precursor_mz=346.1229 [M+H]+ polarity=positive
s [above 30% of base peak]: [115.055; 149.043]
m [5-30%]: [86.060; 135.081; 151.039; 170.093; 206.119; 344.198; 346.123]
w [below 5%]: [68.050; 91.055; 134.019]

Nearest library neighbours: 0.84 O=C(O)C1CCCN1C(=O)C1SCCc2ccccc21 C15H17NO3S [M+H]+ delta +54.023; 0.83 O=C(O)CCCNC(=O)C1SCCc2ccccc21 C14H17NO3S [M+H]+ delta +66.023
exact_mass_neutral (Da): 345.1147
What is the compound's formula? C17H19N3O3S
Ion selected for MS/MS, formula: C17H20N3O3S+
Major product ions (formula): 206.119 C12H16NO2+; 170.093 C7H12N3O2+; 149.043 C9H9S+; 115.055 C9H7+; 86.060 C4H8NO+
Structure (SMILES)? Cc1noc(C2CC(O)CN2C(=O)C2SCCc3ccccc32)n1
Molecule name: (3S,5R)-1-(3,4-dihydro-1H-2-benzothiopyran-1-carbonyl)-5-(3-methyl-1,2,4-oxadiazol-5-yl)pyrrolidin-3-ol
Which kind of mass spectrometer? Bruker timsTOF Pro 2
Collision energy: 20/40/60 eV combined
Collision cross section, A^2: 174.5
